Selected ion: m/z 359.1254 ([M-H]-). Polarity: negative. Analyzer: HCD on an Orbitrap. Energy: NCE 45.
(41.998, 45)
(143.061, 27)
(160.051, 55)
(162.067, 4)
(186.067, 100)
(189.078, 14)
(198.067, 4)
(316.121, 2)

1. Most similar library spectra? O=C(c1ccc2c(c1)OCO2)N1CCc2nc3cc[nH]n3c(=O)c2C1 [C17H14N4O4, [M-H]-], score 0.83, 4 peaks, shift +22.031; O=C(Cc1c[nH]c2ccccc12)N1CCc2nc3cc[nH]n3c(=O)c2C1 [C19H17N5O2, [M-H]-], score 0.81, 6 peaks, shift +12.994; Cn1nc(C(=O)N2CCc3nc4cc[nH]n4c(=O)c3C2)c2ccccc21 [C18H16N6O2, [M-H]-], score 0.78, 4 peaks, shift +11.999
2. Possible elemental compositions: C24H18F2O (+0.3 ppm), C11H17F5N6O2 (-1.8 ppm), C19H16N6O2 (-2.2 ppm), C14H24F3O5P (+3.7 ppm); 47 CHNOPSFCl formulas within 5 ppm
3. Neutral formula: C19H16N6O2
4. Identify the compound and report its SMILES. O=C(c1cc(-c2ccccc2)n[nH]1)N1CCc2nc3cc[nH]n3c(=O)c2C1
5. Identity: 7-[(3-phenyl-1H-pyrazol-5-yl)carbonyl]-5,6,7,8-tetrahydropyrazolo[1,5-a]pyrido[4,3-d]pyrimidin-9(1H)-one
